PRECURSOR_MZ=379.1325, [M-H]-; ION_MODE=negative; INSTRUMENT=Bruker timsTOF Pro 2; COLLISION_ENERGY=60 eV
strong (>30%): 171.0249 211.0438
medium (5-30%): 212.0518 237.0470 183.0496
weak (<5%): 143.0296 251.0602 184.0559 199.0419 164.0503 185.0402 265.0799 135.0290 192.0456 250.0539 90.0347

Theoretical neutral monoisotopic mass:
380.1397
Deduce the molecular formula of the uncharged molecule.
C19H17FN6O2
Molecular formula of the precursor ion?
C19H16FN6O2-
Key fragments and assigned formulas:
237.0470 C14H6FN2O-; 212.0518 C13H7FNO-; 184.0559 C12H7FN-; 183.0496 C12H6FN-
Structure, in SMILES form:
c1cc(F)ccc1-c1onc2ccc(C(=O)NC(CCC)c3nnn[nH]3)cc12
